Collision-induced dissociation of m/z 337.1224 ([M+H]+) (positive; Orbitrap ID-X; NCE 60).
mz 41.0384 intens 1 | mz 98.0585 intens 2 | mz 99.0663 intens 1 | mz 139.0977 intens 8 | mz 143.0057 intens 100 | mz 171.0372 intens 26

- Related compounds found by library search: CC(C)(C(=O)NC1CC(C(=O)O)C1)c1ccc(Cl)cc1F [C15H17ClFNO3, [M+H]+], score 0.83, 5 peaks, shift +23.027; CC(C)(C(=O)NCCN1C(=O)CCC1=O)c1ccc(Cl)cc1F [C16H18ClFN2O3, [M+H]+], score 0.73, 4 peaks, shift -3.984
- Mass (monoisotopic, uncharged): 336.1153
- Formula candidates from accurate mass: C9H20N8O2S2 (+0.2 ppm), C11H23F2O7P (+0.5 ppm), C11H23F3N2O2S2 (-0.5 ppm), C16H18ClFN4O (-0.6 ppm), C13H24ClF3O2S (+4.0 ppm); 38 CHNOPSFCl formulas within 5 ppm
- What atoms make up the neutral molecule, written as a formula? C16H18ClFN4O
- Identify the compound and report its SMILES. Cc1nnc(NC(=O)C(C)(C)c2ccc(Cl)cc2F)n1C1CC1
